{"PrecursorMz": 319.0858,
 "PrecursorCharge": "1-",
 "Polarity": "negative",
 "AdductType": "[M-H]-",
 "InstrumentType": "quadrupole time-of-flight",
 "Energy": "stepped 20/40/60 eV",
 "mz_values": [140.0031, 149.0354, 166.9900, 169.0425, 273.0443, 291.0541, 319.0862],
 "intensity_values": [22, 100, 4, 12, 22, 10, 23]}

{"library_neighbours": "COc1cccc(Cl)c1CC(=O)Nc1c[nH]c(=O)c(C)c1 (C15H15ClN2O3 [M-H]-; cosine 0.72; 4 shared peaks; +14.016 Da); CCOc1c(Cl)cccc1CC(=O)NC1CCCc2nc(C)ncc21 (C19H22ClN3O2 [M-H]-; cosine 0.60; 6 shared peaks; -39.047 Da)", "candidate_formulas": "C16H17ClN2O3 (+1.0 ppm), C10H21FO8S (-3.3 ppm), C11H19F3O5S (+8.0 ppm); 76 CHNOPSFCl formulas within 10 ppm", "formula": "C16H17ClN2O3", "fragments": "291.0541 C14H12ClN2O3-, 273.0443 C14H10ClN2O2-, 169.0425 C9H10ClO-, 166.9900 C8H4ClO2-, 149.0354 C7H5N2O2-, 140.0031 C7H5ClO-", "groups": "amide; benzene ring; pyridine; aryl chloride", "smiles": "CCOc1c(Cl)cccc1CC(=O)Nc1c[nH]c(=O)c(C)c1"}
